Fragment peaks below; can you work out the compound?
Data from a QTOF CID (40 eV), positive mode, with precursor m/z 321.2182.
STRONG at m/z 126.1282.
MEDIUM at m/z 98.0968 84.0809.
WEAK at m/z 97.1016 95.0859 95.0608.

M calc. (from [M+H]+): 321.2182 - 1.0073 = 320.2109 Da
Only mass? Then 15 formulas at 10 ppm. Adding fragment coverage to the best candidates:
C11H28N8OS +0.8 ppm, 100%
C18H28N2O3 +2.9 ppm, 100%
C16H25FN6 -4.8 ppm, 100%
Equal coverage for C18H28N2O3 and C16H25FN6 in the MS/MS; the formula we report is C18H28N2O3 (+2.9 ppm, RDBE 6).
Fragment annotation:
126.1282 C8H16N+, loss of C10H13NO3
98.0968 C6H12N+, loss of C12H17NO3
95.0859 C7H11+, loss of C11H18N2O3
84.0809 C5H10N+, loss of C13H19NO3; tetrahydropyridinium (piperidine type)
This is 2-(2-ethylpiperidin-1-yl)-N-[2-(2-methoxyphenoxy)ethyl]acetamide (C18H28N2O3): CCC1CCCCN1CC(=O)NCCOc1ccccc1OC
